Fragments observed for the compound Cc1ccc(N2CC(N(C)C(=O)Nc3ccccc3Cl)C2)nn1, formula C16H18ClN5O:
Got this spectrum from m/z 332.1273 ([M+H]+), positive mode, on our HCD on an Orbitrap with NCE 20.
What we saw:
332.127 100
223.063 6
179.129 97
166.042 3
148.087 54
133.076 3
119.085 3
